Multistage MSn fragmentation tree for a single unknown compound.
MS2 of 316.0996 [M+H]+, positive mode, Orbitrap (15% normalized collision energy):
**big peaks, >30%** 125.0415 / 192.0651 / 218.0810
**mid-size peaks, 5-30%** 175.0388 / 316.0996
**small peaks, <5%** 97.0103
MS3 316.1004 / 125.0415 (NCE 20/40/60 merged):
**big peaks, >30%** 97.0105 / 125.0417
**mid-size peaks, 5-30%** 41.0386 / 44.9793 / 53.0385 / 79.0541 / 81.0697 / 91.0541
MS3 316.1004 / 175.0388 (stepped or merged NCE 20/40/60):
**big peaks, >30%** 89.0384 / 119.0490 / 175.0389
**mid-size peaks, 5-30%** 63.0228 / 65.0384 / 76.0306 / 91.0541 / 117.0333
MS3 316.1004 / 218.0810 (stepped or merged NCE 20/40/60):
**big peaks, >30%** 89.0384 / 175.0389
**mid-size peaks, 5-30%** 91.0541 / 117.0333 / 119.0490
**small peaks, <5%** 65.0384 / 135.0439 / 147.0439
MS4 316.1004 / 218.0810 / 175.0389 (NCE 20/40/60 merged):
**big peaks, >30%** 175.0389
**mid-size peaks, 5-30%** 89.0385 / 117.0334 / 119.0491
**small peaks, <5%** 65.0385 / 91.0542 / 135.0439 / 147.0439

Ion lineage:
C17H18NO3S+, minus C10H9NO3 gives C7H9S+
C17H18NO3S+, minus C7H11NS gives C10H7O3+
C17H18NO3S+, minus C5H6S gives C12H12NO3+, minus C2H5N gives C10H7O3+
Formula: C17H17NO3S
Smiles: COc1cccc2cc(C(=O)NC(C)Cc3cccs3)oc12
